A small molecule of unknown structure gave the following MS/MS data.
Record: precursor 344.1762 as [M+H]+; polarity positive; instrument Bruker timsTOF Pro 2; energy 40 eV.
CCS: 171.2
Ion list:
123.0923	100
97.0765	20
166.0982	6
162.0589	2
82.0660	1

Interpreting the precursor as [M+H]+ gives M = 344.1762 - 1.0073, i.e. 343.1689 Da.
42 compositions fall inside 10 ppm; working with C14H25N5O3S (+3.2 ppm; RDBE 5).
Working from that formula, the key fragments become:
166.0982 C8H12N3O+, loss of C6H14N2O2S
123.0923 C7H11N2+, loss of C7H15N3O3S
97.0765 C5H9N2+, loss of C9H17N3O3S
Putative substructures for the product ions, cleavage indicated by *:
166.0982 *C(=O)NC(C)c1cnn(C)c1C
123.0923 *C(C)c1cnn(C)c1C
97.0765 *c1cnn(C)c1C
Formula C14H25N5O3S - structure Cc1c(C(C)NC(=O)NC2CCN(S(C)(=O)=O)CC2)cnn1C.
